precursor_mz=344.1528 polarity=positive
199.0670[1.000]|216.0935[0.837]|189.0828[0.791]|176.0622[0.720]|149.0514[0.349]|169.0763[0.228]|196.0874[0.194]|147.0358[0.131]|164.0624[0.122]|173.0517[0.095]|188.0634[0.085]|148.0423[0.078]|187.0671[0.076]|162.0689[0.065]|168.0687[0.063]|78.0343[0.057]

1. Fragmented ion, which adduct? [M+H]+
2. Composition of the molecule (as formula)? C17H18FN5O2
3. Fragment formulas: 216.0935 C12H11FN3+; 199.0670 C12H8FN2+; 176.0622 C9H7FN3+
4. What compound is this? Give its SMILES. CCn1cc(OC2CN(c3ncnc4cccc(F)c34)CC2O)cn1
5. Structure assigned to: (3R,4R)-4-[(1-ethyl-1H-pyrazol-4-yl)oxy]-1-(5-fluoroquinazolin-4-yl)pyrrolidin-3-ol
6. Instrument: Bruker timsTOF Pro 2
7. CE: 60 eV
8. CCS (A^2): 183.8
